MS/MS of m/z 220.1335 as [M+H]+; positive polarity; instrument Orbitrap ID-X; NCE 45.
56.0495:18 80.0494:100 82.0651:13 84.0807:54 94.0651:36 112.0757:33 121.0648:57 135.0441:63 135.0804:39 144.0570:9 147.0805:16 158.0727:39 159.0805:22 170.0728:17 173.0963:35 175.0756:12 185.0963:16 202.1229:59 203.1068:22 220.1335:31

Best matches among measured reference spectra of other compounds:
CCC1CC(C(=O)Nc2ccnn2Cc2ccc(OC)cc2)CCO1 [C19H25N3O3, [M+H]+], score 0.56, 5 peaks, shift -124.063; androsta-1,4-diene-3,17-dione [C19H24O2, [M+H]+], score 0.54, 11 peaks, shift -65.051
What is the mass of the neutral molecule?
219.1259
Formulas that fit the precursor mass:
C13H17NO2 (+1.3 ppm), C6H17N7S (-1.8 ppm), C10H18FNO3 (-3.9 ppm)
Q: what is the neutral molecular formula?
C13H17NO2
Structure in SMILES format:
COc1ccc(C(=O)C2CCNCC2)cc1
